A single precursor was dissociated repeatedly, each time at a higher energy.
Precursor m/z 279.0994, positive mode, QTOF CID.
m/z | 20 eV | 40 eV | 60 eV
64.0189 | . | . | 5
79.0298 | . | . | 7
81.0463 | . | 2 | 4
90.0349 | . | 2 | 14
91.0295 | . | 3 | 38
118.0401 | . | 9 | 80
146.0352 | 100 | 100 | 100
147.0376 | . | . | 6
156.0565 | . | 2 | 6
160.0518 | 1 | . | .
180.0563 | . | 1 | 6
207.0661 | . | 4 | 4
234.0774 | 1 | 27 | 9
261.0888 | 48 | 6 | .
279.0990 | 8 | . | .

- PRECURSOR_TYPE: [M+H]+
- Give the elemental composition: C14H10N6O
- 2D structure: O=C(Nc1cccc2cn[nH]c12)c1cnn2cccnc12
